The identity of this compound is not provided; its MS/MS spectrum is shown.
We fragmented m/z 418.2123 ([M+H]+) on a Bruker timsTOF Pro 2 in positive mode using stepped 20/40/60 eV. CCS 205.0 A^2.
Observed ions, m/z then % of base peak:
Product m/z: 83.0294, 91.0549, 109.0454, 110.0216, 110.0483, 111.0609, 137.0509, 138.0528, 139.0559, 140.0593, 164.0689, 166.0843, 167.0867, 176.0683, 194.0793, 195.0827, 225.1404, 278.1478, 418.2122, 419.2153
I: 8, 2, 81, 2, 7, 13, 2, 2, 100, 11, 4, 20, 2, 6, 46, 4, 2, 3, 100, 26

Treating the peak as [M+H]+ leaves a neutral of 418.2123 - 1.0073 = 417.2050 Da.
Against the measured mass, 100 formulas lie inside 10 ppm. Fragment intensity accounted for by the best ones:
C15H25F2N9O3 +0.4 ppm, 92%
C16H29FN7O3P -0.8 ppm, 92%
C20H27F4N3O2 +2.6 ppm, 92%
C18H24FN9O2 +3.2 ppm, 92%
Spectrum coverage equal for C20H27F4N3O2 and C15H25F2N9O3. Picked C20H27F4N3O2, +2.6 ppm, RDBE 7.
Peak-by-peak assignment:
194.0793 C8H11F3NO+, loss of C12H17FN2O
166.0843 C7H11F3N+, loss of C13H17FN2O2
139.0559 C8H8FO+, loss of C12H20F3N3O
111.0609 C7H8F+, loss of C13H20F3N3O2
109.0454 C7H6F+, loss of C13H22F3N3O2; fluorobenzyl
Identified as 1-[(5-fluoro-2-methoxyphenyl)methyl]-4-[1-(2,2,2-trifluoroethyl)piperidine-4-carbonyl]piperazine (C20H27F4N3O2); SMILES: COc1ccc(F)cc1CN1CCN(C(=O)C2CCN(CC(F)(F)F)CC2)CC1
